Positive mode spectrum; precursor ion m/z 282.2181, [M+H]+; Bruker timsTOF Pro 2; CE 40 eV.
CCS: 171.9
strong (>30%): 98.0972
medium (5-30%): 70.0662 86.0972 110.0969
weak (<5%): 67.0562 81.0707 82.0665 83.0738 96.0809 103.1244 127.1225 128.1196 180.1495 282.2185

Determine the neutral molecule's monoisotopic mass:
281.2103
What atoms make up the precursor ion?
C15H28N3O2+
Dominant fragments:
110.0969 C7H12N+; 98.0972 C6H12N+; 96.0809 C6H10N+; 86.0972 C5H12N+; 82.0665 C5H8N+; 70.0662 C4H8N+
From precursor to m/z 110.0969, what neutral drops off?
C8H16N2O2
Identify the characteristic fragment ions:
70.0662 = pyrrolinium (proline/pyrrolidine immonium)
Which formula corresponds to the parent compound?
C15H27N3O2
Q: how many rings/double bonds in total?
4
Structure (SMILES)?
N1CCC(NC(=O)COC2CCN(C)CC2)C12CCC2
Putative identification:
N-{5-azaspiro[3.4]octan-8-yl}-2-[(1-methylpiperidin-4-yl)oxy]acetamide
